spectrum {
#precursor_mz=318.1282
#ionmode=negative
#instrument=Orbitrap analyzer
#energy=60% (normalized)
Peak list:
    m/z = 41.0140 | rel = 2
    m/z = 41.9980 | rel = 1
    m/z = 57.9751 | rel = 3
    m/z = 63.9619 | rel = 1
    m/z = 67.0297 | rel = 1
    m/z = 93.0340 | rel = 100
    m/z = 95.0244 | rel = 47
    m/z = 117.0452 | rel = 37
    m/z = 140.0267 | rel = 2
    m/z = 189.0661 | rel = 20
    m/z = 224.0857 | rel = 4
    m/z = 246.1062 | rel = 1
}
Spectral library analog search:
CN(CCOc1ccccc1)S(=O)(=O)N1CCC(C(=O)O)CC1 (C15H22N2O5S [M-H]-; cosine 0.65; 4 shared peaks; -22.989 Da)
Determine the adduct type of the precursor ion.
[M-H]-
Identify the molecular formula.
C16H21N3O2S
Q: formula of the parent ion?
C16H20N3O2S-
The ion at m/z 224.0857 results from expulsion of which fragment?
C6H6O
Report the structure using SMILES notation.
CC(Oc1ccccc1)C(=O)Nc1nnc(CC(C)(C)C)s1
